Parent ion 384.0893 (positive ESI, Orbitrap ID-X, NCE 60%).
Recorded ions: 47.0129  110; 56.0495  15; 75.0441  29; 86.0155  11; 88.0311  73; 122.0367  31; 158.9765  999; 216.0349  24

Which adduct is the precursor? [M+H]+
Computed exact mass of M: 383.0820
Candidate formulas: C15H24Cl2NO4P (+0.1 ppm), C14H20Cl2FN3O4 (+1.4 ppm), C12H22Cl2F3N3OS (+2.0 ppm), C19H15FN3O3P (-3.9 ppm), C12H16ClF6N3O2 (-3.9 ppm); 82 CHNOPSFCl formulas within 5 ppm
Formula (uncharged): C15H24Cl2NO4P
Fragment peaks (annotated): 158.9765 C7H5Cl2+, 88.0311 C3H7NP+
Double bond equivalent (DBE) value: 4
Predicted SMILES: CCOC(OCC)P(=O)(O)CCCNCc1ccc(Cl)c(Cl)c1
